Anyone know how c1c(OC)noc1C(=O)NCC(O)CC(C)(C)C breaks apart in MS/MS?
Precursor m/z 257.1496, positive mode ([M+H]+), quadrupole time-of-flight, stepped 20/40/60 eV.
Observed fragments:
70.0290  3 = C3H4NO+ / 97.1015  29 = C7H13+ /
126.0190  100 = C5H4NO3+ / 143.0456  44 = C5H7N2O3+ /
155.0458  48 = C6H7N2O3+ / 183.0773  30 = C8H11N2O3+ /
239.1402  31 = C12H19N2O3+
